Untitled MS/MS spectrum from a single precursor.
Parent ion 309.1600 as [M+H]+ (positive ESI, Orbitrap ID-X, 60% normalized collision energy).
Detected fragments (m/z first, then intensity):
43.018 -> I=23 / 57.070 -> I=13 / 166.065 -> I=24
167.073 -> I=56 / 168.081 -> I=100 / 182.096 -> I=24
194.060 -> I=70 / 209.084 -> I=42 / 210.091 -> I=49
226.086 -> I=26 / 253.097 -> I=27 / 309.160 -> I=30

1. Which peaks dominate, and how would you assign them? 194.060 C13H8NO+; 168.081 C12H10N+; 167.073 C12H9N+
2. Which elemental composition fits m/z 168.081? C12H10N+
3. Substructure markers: 57.070 = butyl cation
4. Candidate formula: C19H20N2O2
5. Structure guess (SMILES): CCCCNC(=O)c1cc(-c2ccc(C)o2)nc2ccccc12
